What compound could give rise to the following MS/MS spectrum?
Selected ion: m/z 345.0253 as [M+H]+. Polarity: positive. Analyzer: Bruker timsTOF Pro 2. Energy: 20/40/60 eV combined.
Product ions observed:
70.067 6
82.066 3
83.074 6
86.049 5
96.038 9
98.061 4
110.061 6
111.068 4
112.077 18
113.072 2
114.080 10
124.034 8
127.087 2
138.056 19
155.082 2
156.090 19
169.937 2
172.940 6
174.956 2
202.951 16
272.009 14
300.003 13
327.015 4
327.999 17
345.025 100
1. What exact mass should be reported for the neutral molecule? 344.0172
2. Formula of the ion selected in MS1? C13H15BrFN2O3+
3. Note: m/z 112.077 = C6H10NO+
4. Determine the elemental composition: C13H14BrFN2O3
5. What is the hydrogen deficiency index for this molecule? 7
6. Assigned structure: NC(=O)C1CCN(C(=O)COc2ccc(Br)cc2F)C1
